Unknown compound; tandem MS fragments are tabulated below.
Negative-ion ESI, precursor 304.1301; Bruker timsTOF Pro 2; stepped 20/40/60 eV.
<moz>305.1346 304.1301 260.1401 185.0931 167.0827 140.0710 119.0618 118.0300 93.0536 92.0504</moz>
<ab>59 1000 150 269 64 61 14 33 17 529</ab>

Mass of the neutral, [M-H]- basis: 304.1301 + 1.0073 = 305.1374 Da
Searched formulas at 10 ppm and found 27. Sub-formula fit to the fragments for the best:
C13H21F2N3OS +0.1 ppm, 71%
C15H19N3O4 -0.6 ppm, 94%
C9H20N7O3P +2.8 ppm, 94%
C12H20FN3O5 -4.3 ppm, 78%
Fragment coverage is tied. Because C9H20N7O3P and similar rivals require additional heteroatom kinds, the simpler C15H19N3O4 is chosen (-0.6 ppm; RDBE 8).
My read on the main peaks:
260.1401 C14H18N3O2-, loss of carbon dioxide (CO2)
185.0931 C8H13N2O3-, loss of C7H5NO
167.0827 C8H11N2O2-, loss of C7H7NO2
140.0710 C7H10NO2-, loss of C8H8N2O2
92.0504 C6H6N-, loss of C9H12N2O4
Cleaved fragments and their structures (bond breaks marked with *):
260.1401 *CN1CCCCC(NC(=O)Cc2cccnc2)C1=O
185.0931 *NC1CCCCN(CC(=O)O)C1=O
92.0504 *Cc1cccnc1
The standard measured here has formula C15H19N3O4 and structure O=C(O)CN1CCCCC(NC(=O)Cc2cccnc2)C1=O.
Why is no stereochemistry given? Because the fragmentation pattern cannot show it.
